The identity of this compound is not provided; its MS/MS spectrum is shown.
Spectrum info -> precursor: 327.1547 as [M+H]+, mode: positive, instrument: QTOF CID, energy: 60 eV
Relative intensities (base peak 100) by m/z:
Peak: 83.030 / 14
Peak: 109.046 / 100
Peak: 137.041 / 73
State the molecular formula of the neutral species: C16H23FN2O2S. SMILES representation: Cc1ccc(C(=O)NCC(C)(C)N2CCS(=O)CC2)cc1F.
